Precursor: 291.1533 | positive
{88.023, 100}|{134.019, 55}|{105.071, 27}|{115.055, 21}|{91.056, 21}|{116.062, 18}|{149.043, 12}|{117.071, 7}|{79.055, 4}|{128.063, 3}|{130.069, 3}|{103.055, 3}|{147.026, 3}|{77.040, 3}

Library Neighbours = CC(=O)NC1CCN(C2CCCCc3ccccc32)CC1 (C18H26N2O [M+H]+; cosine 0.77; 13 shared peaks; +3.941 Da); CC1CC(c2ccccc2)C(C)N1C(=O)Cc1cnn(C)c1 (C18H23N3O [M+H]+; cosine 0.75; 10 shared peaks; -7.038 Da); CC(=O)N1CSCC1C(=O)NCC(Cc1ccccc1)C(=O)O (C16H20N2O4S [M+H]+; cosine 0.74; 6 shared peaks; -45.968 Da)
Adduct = [M+H]+
Candidate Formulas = C10H21F3N2O4 (+2.3 ppm), C16H22N2OS (+2.5 ppm), C18H23ClO (+7.9 ppm), C9H19FN8S (+7.9 ppm), C17H23O2P (+8.5 ppm); 23 CHNOPSFCl formulas within 10 ppm
Formula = C16H22N2OS
Fragments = 149.043 C9H9S+; 134.019 C8H6S+; 117.071 C9H9+; 116.062 C9H8+; 115.055 C9H7+; 105.071 C8H9+; 91.056 C7H7+; 88.023 C3H6NS+
Rdbe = 7
Smiles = CC1SCCN(CC(=O)NC2CC2)C1c1ccccc1
Instrument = Bruker timsTOF Pro 2
Collision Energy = 60 eV
Ccs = 166.6
